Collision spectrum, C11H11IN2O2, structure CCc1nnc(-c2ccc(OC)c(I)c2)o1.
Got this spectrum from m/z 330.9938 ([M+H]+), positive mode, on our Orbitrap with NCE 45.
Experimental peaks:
30-100%: m/z 259.9568	260.9410
5-30%: m/z 104.0493	105.0334 [C7H5O+]	132.0443	135.0440	203.0816 [C11H11N2O2+]	274.9679 [C8H8IN2O+]	330.9937 [C11H12IN2O2+]
0-5%: m/z 78.0462 [C6H6+]	106.0412 [C7H6O+]	147.0551 [C8H7N2O+]	175.0866 [C10H11N2O+]	247.9568
